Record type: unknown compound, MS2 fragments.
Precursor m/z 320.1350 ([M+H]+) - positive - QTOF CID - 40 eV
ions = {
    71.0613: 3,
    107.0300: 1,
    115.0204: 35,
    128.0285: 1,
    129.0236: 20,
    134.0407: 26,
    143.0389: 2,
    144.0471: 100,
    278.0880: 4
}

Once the [M+H]+ adduct is accounted for, M = 320.1350 - 1.0073 = 319.1277 Da.
Mass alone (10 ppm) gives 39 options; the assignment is C15H18FN5S, error +3.2 ppm, RDBE 9.
Main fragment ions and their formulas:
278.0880 C12H13FN5S+, loss of propene (C3H6)
144.0471 C4H8N4S+, loss of C11H11FN
134.0407 C8H5FN+, loss of C7H14N4S
Each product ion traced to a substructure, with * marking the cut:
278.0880 *n1c(SCc2cc(C#N)ccc2F)nnc1N(C)C
144.0471 *Sc1nnc(N(C)C)n1*
134.0407 *Cc1cc(C#N)ccc1F
Formula C15H18FN5S - structure CC(C)n1c(SCc2cc(C#N)ccc2F)nnc1N(C)C.
